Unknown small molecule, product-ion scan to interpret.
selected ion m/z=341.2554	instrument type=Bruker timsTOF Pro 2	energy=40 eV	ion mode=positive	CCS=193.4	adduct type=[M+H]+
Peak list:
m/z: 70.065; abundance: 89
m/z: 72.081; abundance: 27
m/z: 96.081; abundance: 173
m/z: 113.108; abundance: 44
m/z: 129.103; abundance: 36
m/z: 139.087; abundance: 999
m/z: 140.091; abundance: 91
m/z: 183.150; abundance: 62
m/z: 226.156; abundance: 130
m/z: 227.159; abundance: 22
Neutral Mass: 340.2474
Formula: C17H32N4O3
Rdbe: 4
Groups: amide; tertiary amine; urea; piperidine
Smiles: CCCNC(=O)CN1CCC(NC(=O)NC2CCOC(C)C2)CC1
